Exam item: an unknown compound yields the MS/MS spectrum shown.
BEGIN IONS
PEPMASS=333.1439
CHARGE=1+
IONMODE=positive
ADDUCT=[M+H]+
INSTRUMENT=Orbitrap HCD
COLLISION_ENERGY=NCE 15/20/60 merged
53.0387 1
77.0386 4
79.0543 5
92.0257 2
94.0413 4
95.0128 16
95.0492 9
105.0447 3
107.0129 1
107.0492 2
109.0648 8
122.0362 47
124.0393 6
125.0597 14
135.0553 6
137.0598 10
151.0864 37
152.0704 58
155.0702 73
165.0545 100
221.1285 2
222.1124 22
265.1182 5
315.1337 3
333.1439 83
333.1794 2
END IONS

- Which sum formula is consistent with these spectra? C17H20N2O5
- Elucidated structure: COc1cc(OC)cc(C(=O)NCCCNC(=O)c2ccco2)c1
